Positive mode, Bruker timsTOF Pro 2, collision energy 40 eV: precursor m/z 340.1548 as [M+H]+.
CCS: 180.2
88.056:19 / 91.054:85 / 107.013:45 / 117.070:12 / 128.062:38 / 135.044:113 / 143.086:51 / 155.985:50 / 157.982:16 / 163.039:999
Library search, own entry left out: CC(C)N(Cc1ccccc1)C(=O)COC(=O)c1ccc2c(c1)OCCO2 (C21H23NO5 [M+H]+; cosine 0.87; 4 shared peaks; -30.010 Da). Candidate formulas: C13H21N7O2S (-0.6 ppm), C15H24F3NO2S (-1.4 ppm), C20H21NO4 (+1.4 ppm), C17H25NO4S (-8.6 ppm); 47 CHNOPSFCl formulas within 10 ppm. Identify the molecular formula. C20H21NO4. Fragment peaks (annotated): 163.039 C9H7O3+; 143.086 C11H11+; 135.044 C8H7O2+; 128.062 C10H8+; 107.013 C6H3O2+; 91.054 C7H7+. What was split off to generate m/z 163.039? C11H15NO. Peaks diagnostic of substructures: 91.054 = benzyl/tropylium. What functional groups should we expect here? amide; alcohol; benzene ring; pyrrolidine. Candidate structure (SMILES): O=C(c1ccc2c(c1)OCCO2)N1CC(O)C(Cc2ccccc2)C1.
